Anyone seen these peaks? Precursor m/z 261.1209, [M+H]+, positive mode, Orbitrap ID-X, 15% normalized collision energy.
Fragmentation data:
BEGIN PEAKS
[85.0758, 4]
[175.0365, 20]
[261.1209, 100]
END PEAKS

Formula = C12H15F3N2O
Fragments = 175.0365 C8H6F3O+; 85.0758 C4H9N2+
Groups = secondary amine, tertiary amine, benzene ring, piperazine, trifluoromethyl
Smiles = FC(F)(F)Oc1ccc(CN2CCNCC2)cc1
